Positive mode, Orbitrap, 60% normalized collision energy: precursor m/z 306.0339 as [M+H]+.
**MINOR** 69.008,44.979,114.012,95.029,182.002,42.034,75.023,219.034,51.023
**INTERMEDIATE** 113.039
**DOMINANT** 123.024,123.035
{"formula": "C13H8FN3O3S", "groups": "benzene ring, thiazole, aryl fluoride", "smiles": "Cc1nnc2sc(=C(O)c3ccc(F)cc3)c(=O)n2c1=O"}
